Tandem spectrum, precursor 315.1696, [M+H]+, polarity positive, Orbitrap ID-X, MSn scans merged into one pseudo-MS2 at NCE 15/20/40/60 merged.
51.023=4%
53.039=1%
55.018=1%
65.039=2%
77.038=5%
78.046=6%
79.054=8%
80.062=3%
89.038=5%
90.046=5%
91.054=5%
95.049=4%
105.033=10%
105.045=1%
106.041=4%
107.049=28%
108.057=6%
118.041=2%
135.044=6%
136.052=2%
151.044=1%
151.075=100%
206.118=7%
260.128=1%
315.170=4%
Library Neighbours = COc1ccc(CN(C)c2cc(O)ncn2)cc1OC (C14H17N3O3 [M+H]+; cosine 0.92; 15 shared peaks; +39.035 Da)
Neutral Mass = 314.1630
Candidate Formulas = C13H23ClN6O (+0.4 ppm), C18H22N2O3 (-2.3 ppm), C11H19FN8O2 (+2.6 ppm), C18H25ClF2 (+3.3 ppm); 17 CHNOPSFCl formulas within 5 ppm
Formula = C18H22N2O3
Smiles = COc1cccc(CN2CC(Oc3ccnc(C)c3)C2)c1OC
